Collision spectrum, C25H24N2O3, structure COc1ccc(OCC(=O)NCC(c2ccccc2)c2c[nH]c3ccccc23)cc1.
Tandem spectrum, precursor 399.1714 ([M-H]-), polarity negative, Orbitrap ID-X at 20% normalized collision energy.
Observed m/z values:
above 30% of base peak: 180.0652 [C9H10NO3-] / 399.1690 [C25H23N2O3-]. 5-30%: 165.0418 [C8H7NO3-] / 220.0751 [C15H10NO-]. below 5%: 122.0602 [C7H8NO-] / 123.0442 [C7H7O2-] / 205.0882 / 218.0959 [C16H12N-].
